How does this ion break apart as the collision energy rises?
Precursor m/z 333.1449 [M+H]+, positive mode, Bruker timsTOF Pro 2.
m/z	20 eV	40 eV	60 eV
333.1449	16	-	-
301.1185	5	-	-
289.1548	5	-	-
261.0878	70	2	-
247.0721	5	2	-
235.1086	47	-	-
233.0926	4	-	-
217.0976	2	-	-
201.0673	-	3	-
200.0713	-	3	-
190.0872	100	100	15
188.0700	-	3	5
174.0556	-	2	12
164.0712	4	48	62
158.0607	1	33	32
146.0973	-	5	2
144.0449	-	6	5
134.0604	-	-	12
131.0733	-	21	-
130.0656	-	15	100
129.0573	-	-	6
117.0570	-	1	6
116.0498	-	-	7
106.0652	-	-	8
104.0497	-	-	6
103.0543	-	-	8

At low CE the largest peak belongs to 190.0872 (C11H12NO2+); by high CE, 130.0656 (C9H8N+) is largest.
What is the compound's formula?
C17H20N2O5
What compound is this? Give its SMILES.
COC(=O)c1ccc2c(c1)CCC(NC(=O)OCC1CC1)C(=O)N2
